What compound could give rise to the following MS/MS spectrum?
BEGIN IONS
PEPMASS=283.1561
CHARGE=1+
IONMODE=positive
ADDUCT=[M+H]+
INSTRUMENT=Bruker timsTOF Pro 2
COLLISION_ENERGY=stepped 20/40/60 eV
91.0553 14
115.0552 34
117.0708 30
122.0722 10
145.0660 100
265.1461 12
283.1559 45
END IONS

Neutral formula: C16H18N4O
Q: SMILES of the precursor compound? CC(NC(=O)c1ccc2c(c1)CCC2)c1nccc(N)n1
